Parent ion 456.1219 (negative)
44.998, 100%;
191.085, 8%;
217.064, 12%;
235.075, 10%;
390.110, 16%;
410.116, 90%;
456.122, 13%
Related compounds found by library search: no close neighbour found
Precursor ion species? [M+HCOO]-
Identify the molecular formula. C16H21F4N3O3S
Note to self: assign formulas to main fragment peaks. 410.116 C16H20F4N3O3S-, 390.110 C16H19F3N3O3S-, 191.085 C7H15N2O2S-
What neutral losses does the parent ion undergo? CH2O2 (formic acid from the adduct) to 410.116
Canonical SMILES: CCS(=O)(=O)N1CCC(NC(=O)NCc2ccc(F)cc2C(F)(F)F)CC1
Instrument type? Orbitrap ID-X
Which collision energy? 20% (normalized)
